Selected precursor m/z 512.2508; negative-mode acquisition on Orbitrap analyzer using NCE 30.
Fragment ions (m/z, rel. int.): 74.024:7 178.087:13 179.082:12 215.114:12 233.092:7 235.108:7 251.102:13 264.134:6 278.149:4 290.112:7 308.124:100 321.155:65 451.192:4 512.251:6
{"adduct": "[M-H]-", "formula": "C26H35N5O6", "groups": "amide, phenol, alcohol, primary amine, benzene ring", "name": "DAMGO", "smiles": "CC(NC(=O)C(N)Cc1ccc(O)cc1)C(=O)NCC(=O)N(C)C(Cc1ccccc1)C(=O)NCCO"}
